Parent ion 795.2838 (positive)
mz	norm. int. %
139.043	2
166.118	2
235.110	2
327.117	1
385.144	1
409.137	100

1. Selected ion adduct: [2M+Na]+
2. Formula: C20H22N2O6
3. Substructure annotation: carboxylic acid, amide, lactam, methoxy, benzene ring, furan
4. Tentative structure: COc1ccc(CN2CC(C(=O)NCc3cc(C(=O)O)c(C)o3)CC2=O)cc1
5. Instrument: Bruker timsTOF Pro 2
6. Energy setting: 60 eV
7. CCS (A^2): 261.0
